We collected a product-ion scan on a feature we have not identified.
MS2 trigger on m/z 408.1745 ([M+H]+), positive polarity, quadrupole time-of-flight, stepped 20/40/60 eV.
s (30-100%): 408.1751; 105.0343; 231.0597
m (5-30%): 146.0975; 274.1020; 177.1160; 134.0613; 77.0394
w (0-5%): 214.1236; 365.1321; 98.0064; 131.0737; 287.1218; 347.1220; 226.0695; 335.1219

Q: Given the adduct [M+H]+, what is the neutral mass? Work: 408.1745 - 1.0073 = 407.1672 Da.
130 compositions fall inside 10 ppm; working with C23H25N3O2S (+1.2 ppm; RDBE 13).
Diagnostic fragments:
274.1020 C14H16N3OS+, loss of C9H10O
231.0597 C12H11N2OS+, loss of C11H15NO
177.1160 C11H15NO+, loss of C12H11N2OS
146.0975 C10H12N+, loss of C13H14N2O2S
105.0343 C7H5O+, loss of C16H21N3OS; benzoyl
Fragmentation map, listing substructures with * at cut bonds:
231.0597 *Cc1csc(CNC(=O)c2ccccc2)n1
177.1160 *N1CCOC(c2ccccc2C)C1
105.0343 *C(=O)c1ccccc1
These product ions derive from Cc1ccccc1C1CN(Cc2csc(CNC(=O)c3ccccc3)n2)CCO1, molecular formula C23H25N3O2S.
